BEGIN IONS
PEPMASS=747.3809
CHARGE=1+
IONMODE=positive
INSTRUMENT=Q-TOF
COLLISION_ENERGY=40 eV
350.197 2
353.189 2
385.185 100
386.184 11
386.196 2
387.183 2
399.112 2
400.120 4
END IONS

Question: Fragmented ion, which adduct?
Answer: [2M+Na]+
Question: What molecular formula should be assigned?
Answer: C18H26N4O4
Question: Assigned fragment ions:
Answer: 385.185 C18H26N4NaO4+
